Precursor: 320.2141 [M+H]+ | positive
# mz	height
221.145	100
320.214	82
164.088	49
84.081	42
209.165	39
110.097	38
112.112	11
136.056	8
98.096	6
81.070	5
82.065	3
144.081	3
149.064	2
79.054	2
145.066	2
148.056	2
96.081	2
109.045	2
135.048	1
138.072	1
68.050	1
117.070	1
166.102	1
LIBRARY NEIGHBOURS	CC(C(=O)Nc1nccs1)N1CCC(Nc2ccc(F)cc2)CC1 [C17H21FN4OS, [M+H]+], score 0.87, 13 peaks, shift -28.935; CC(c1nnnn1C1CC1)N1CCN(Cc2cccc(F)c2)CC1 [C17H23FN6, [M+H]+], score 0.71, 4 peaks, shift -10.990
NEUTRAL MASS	319.2060
FORMULA	C18H26FN3O
SMILES	CC(C(=O)N1CCCC1)N1CCC(Nc2ccccc2F)CC1
INSTRUMENT	Bruker timsTOF Pro 2
COLLISION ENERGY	20/40/60 eV combined
CCS	181.7
